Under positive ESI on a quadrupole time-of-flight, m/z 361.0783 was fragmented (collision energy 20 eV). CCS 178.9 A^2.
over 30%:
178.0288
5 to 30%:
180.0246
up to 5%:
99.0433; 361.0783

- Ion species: [M+H]+
- Monoisotopic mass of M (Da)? 360.0704
- Formula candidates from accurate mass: C13H14F2N4O4S (+1.8 ppm), C8H9F5N8O3 (-2.1 ppm), C10H14Cl2N10O (-5.2 ppm), C11H8N10O5 (+8.6 ppm), C12H22Cl2N2O4S (+9.1 ppm); 142 CHNOPSFCl formulas within 10 ppm
- Elemental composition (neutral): C13H14F2N4O4S
- Can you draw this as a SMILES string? S(C)(=O)(=O)Cc1noc(NC(=O)NCCc2cc(F)ccc2F)n1
